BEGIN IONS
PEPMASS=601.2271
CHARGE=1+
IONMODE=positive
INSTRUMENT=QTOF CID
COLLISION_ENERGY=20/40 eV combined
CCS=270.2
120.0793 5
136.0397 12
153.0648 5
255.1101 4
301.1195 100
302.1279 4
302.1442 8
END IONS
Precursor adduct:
[2M+H]+
Give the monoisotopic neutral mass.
300.1110
Which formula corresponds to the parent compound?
C16H16N2O4
Interpreted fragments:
301.1195 C16H17N2O4+, 153.0648 C7H9N2O2+, 136.0397 C7H6NO2+
Which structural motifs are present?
carboxylic acid, amide, benzene ring, pyridine
Structure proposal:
c1ccccc1C(C)(NC(=O)c1ccc(=O)n(C)c1)C(=O)O
